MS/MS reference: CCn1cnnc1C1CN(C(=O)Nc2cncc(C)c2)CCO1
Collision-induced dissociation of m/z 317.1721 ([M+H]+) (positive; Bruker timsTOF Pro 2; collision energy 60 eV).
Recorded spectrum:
strong (>30%): 135.0556
medium (5-30%): 119.0245 98.0717 107.0608 80.0501 86.0607 92.0500 84.0558 110.0717
weak (<5%): 70.0404 82.0407 112.0870
CCS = 174.5
